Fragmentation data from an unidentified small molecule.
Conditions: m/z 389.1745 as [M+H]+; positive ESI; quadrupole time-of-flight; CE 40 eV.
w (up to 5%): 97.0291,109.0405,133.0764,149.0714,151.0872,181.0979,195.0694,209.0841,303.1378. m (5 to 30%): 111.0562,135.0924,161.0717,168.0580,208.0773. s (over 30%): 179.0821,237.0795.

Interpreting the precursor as [M+H]+ gives M = 389.1745 - 1.0073, i.e. 388.1672 Da.
Of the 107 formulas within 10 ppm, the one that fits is C20H25ClN4O2 (+1.6 ppm, RDBE 10).
My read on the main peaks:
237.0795 C12H14ClN2O+, loss of C8H12N2O
181.0979 C9H13N2O2+, loss of C11H13ClN2
179.0821 C9H11N2O2+, loss of C11H15ClN2
168.0580 C9H11ClN+, loss of C11H15N3O2
161.0717 C9H9N2O+, loss of C11H17ClN2O
135.0924 C8H11N2+, loss of C12H15ClN2O2
111.0562 C5H7N2O+, loss of C15H19ClN2O
Here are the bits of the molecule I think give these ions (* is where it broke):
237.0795 *C(=O)N1CCN(c2cc(Cl)ccc2C)CC1
181.0979 *C(=O)C1CCOC1c1nccn1C
179.0821 *C(=O)C1CCOC1c1nccn1C
Verdict: C1(c2nccn2C)OCCC1C(=O)N1CCN(c2cc(Cl)ccc2C)CC1 (formula C20H25ClN4O2).
